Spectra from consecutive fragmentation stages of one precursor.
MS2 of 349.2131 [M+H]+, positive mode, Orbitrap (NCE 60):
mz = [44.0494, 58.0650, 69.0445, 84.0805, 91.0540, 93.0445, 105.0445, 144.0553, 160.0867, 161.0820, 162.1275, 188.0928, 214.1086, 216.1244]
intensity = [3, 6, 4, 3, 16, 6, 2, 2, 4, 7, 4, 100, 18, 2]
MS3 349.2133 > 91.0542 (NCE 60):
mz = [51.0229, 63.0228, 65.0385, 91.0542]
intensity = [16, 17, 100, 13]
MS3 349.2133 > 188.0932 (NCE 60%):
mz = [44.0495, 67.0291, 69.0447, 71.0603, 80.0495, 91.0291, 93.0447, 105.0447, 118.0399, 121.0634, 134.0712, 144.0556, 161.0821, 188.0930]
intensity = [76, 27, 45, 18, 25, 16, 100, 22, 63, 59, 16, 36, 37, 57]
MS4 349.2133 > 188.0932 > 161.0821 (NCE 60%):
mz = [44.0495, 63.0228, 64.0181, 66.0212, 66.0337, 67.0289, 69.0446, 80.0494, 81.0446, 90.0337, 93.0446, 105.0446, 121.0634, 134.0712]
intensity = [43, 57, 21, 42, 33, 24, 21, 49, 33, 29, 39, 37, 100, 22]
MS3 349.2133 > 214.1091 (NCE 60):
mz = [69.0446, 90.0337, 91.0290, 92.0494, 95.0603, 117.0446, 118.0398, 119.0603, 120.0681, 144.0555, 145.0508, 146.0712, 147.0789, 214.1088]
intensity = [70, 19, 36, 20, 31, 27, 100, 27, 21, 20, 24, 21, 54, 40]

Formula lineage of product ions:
C20H25N6+ -(C13H18N6)-> C7H7+
C20H25N6+ -(C11H15N)-> C9H10N5+ -(CHN)-> C8H9N4+
C20H25N6+ -(C9H13N)-> C11H12N5+
Formula	C20H24N6
Smiles	c1ccc(CCCN2CCN(c3cc(-n4cccn4)ncn3)CC2)cc1
Name	4-[4-(3-phenylpropyl)piperazin-1-yl]-6-(1H-pyrazol-1-yl)pyrimidine
